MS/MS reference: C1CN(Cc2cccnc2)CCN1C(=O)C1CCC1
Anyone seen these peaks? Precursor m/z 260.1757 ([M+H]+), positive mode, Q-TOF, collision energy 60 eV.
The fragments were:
s (over 30%): 94.065 [C6H8N+],92.050 [C6H6N+],93.057 [C6H7N+],80.050 [C5H6N+] | m (5 to 30%): 65.038 [C5H5+],85.076 [C4H9N2+],99.092 [C5H11N2+],78.035 [C5H4N+]
